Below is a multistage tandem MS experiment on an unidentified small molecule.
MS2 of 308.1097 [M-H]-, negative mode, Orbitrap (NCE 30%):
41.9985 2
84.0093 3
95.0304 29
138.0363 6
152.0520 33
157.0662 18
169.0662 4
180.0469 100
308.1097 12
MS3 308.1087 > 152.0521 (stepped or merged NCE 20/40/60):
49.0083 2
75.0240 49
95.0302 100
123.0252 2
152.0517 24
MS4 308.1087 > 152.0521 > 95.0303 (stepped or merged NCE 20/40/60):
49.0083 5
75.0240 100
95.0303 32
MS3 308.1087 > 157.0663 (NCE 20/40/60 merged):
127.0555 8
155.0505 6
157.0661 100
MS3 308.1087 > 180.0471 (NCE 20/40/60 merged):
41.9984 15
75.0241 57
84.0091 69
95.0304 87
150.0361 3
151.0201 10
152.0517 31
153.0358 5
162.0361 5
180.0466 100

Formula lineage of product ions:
C19H15FNO2- -(C11H8O)-> C8H7FNO- -(C2H3NO)-> C6H4F-
C19H15FNO2- -(C8H6FNO)-> C11H9O-
C19H15FNO2- -(C10H8)-> C9H7FNO2-
1. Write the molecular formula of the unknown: C19H16FNO2
2. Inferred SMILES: O=C(NCC(O)c1cccc2ccccc12)c1cccc(F)c1
